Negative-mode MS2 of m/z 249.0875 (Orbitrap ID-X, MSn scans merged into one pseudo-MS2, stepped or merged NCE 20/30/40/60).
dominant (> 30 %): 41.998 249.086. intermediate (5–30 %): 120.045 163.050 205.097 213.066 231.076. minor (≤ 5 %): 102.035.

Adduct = [M-H]-
Formula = C12H14N2O4
Groups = carboxylic acid, amide, benzene ring
Smiles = NC(=O)c1cccc(C(=O)NCCCC(=O)O)c1
